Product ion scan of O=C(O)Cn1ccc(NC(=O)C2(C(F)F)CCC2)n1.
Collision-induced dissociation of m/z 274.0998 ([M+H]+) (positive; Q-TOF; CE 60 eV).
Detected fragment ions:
122.0354 100
85.0453 69
77.0203 43
105.0154 21
94.0404 20
96.0558 14
152.0454 12
79.0295 11
95.0248 8
81.0451 7
108.0562 7
146.0725 7
